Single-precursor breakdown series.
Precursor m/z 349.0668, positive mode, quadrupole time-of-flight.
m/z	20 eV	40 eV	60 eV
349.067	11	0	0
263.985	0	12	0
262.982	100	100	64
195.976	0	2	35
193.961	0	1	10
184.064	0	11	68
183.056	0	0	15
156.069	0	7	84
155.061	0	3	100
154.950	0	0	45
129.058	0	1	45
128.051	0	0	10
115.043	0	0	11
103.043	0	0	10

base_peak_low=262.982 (C11H8BrN2O+); base_peak_high=155.061 (C10H7N2+)
1. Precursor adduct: [M+H]+
2. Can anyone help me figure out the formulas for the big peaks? 262.982 C11H8BrN2O+; 184.064 C11H8N2O+; 183.056 C11H7N2O+; 156.069 C10H8N2+; 155.061 C10H7N2+; 154.950 C6H4Br+
3. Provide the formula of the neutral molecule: C15H17BrN4O
4. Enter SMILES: Cc1c(C(=O)N2CCNCC2)cnn1-c1cccc(Br)c1
